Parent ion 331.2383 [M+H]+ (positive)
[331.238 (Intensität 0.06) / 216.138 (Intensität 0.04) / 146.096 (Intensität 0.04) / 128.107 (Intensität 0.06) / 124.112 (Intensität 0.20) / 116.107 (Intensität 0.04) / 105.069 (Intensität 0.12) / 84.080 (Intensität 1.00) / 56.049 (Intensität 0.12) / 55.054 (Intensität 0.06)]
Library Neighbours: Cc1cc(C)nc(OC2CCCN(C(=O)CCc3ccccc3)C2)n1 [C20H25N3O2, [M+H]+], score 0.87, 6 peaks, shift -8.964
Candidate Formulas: C20H30N2O2 (+0.9 ppm), C15H31ClN6 (+3.5 ppm), C19H35ClO2 (-4.6 ppm); 8 CHNOPSFCl formulas within 5 ppm
Formula: C20H30N2O2
Fragments: 146.096 C10H12N+; 128.107 C7H14NO+; 124.112 C8H14N+; 116.107 C6H14NO+; 105.069 C8H9+; 84.080 C5H10N+; 56.049 C3H6N+; 55.054 C4H7+
Smiles: COC1CCN(C2CCN(C(=O)Cc3cccc(C)c3)CC2)CC1
Name: 1-{4-methoxy-[1,4'-bipiperidine]-1'-yl}-2-(3-methylphenyl)ethan-1-one
Instrument: Orbitrap ID-X
Collision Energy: NCE 45%
